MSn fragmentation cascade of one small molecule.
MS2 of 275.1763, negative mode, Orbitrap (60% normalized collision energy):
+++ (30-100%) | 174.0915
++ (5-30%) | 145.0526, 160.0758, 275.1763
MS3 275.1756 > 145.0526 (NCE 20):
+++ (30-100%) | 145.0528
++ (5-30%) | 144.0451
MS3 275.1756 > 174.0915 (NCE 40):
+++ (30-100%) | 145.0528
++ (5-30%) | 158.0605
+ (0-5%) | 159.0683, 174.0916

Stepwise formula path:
C16H23N2O2- -(C7H16NO)-> C9H7NO-
C16H23N2O2- -(C5H11NO)-> C11H12NO-
{"adduct": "[M-H]-", "formula": "C16H24N2O2", "class": "Indoles and derivatives", "smiles": "CCc1c(C)[nH]c2c1C(=O)C(CN1CCOCC1)CC2", "name": "Molindone"}
